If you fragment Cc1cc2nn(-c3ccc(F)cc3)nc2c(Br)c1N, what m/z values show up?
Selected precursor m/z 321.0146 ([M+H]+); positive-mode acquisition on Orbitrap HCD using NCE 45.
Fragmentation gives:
mz,intensity,formula
110.0396,30,
213.0820,63,
214.0894,25,
242.0960,100,C13H11FN4+
321.0148,43,C13H11BrFN4+
